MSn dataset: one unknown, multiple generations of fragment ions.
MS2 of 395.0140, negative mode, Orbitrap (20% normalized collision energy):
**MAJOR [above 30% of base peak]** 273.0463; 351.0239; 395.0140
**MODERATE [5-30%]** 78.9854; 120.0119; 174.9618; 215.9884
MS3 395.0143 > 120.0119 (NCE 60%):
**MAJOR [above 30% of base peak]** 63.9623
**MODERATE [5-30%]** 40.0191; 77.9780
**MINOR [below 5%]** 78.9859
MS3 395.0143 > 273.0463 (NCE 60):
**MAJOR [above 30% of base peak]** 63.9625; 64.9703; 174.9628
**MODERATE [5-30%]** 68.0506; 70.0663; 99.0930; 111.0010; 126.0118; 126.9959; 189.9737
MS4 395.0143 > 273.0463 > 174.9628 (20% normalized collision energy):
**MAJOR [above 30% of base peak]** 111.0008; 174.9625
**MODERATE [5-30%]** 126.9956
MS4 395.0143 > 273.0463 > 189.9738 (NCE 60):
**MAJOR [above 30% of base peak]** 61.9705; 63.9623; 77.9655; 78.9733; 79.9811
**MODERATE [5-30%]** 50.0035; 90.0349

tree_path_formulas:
C13H16ClN2O6S2- -(C10H10ClNO4S)-> C3H6NO2S-
C13H16ClN2O6S2- -(C2H2O4S)-> C11H14ClN2O2S- -(C5H10N2)-> C6H4ClO2S-
C13H16ClN2O6S2- -(C2H2O4S)-> C11H14ClN2O2S- -(C5H9N)-> C6H5ClNO2S-
Which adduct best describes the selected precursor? [M-H]-
Identify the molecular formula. C13H17ClN2O6S2
Enter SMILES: C(=O)(O)c1cc(Cl)cc(S(=O)(=O)N2CCCN(S(C)(=O)=O)CC2)c1
